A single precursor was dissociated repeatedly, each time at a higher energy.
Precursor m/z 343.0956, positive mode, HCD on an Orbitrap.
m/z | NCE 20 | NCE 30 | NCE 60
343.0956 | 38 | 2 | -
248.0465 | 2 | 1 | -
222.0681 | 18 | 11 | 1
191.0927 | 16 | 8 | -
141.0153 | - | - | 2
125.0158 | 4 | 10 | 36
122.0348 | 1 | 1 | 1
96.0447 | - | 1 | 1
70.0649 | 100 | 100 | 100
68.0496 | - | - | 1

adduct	[M+H]+
fragments	222.0681 C12H13ClNO+; 191.0927 C9H11N4O+; 125.0158 C7H6Cl+; 70.0649 C4H8N+
formula	C17H15ClN4O2
smiles	N#Cc1nccnc1OC1CCN(C(=O)Cc2ccc(Cl)cc2)C1
